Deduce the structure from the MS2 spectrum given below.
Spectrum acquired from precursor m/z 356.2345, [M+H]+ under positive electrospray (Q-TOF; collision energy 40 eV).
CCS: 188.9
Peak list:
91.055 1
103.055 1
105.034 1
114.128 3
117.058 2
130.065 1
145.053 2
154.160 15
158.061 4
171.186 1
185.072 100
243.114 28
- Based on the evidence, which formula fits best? C21H29N3O2
- Resolved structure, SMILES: C(=O)(Cc1cc(-c2ccccc2)on1)NC(C)CN1CC(C)CC(C)C1
